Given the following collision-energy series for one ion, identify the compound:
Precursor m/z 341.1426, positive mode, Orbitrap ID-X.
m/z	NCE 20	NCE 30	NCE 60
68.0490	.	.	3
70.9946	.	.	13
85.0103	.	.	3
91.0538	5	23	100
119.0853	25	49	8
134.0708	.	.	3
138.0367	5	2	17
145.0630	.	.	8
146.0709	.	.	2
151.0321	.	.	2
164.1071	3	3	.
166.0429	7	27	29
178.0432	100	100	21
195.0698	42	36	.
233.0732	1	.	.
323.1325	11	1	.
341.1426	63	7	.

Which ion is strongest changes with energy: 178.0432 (C8H8N3S+) at the low end, 91.0538 (C7H7+) at the high end.
- Which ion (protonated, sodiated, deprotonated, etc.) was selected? [M+H]+
- Assign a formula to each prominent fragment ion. 323.1325 C18H19N4S+; 195.0698 C8H11N4S+; 178.0432 C8H8N3S+; 166.0429 C7H8N3S+; 119.0853 C9H11+; 91.0538 C7H7+
- Identify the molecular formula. C18H20N4OS
- Annotated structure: CCC(C(=O)NCCc1csc(-n2cccn2)n1)c1ccccc1
